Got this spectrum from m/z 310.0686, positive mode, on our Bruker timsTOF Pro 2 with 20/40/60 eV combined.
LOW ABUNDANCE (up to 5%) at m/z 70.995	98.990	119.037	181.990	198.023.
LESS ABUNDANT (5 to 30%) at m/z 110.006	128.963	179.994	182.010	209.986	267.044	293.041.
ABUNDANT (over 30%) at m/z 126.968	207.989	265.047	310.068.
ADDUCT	[M+H]+
NEUTRAL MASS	309.0606
FORMULA	C13H15N3O2S2
FRAGMENTS	293.041 C13H13N2O2S2+, 265.047 C12H13N2OS2+, 207.989 C9H6NOS2+, 182.010 C8H8NS2+, 179.994 C8H6NS2+, 110.006 C5H4NS+
SMILES	Cc1nc(-c2ccsc2)sc1C(=O)NC(C)(C)C(N)=O
